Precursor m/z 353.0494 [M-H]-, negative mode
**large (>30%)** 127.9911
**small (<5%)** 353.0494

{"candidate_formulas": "C15H10F4N4S (+1.3 ppm), C19H14O5S (+1.4 ppm), C14H15ClN4O3S (+3.8 ppm), C7H15ClF3N6O3P (-4.8 ppm); 73 CHNOPSFCl formulas within 5 ppm", "formula": "C14H15ClN4O3S", "smiles": "CC1CCn2ncc(C(=O)NS(=O)(=O)c3ccc(Cl)cn3)c2C1", "instrument": "Orbitrap ID-X", "collision_energy": "NCE 30"}
